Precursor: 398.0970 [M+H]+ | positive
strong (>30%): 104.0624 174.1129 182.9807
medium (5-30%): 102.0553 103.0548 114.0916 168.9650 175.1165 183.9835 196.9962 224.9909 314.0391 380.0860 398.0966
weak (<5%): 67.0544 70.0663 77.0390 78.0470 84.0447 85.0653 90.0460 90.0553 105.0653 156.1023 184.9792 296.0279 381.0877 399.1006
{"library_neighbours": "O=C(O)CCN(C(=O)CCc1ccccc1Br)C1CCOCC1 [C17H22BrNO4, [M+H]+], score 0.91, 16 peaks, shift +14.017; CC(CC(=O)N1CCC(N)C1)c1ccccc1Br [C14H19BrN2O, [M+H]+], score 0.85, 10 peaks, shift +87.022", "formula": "C18H24BrNO4", "fragments": "380.0860 C18H23BrNO3+, 182.9807 C8H8Br+, 174.1129 C8H16NO3+, 168.9650 C7H6Br+, 114.0916 C6H12NO+, 104.0624 C8H8+, 103.0548 C8H7+, 102.0553 C4H8NO2+", "neutral_losses": "H2O (water) to 380.0860", "smiles": "CC(CC(=O)N(CCC(=O)O)C1CCOCC1)c1ccccc1Br", "instrument": "Bruker timsTOF Pro 2", "collision_energy": "stepped 20/40/60 eV", "ccs": "175.9"}
